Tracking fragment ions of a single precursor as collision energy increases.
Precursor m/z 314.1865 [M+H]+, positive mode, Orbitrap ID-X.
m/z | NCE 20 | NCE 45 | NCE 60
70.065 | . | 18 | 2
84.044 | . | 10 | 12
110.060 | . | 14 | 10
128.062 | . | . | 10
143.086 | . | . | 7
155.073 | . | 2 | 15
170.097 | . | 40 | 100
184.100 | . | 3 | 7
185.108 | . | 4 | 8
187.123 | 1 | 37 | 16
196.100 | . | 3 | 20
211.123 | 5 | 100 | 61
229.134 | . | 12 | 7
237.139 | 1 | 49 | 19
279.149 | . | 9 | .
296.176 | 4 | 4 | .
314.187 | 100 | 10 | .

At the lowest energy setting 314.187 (C18H24N3O2+) is the base peak; at the highest, 170.097 (C12H12N+) is.
1. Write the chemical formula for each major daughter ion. 237.139 C16H17N2+, 229.134 C14H17N2O+, 211.123 C14H15N2+, 196.100 C13H12N2+, 187.123 C12H15N2+, 170.097 C12H12N+, 155.073 C11H9N+, 110.060 C6H8NO+
2. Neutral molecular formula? C18H23N3O2
3. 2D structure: Cc1cc(C)c2ccnc(N3CC(O)C(CC(N)=O)C3)c2c1C
4. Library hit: rac-2-[(3R,4S)-4-hydroxy-1-(5,7,8-trimethylisoquinolin-1-yl)pyrrolidin-3-yl]acetamide
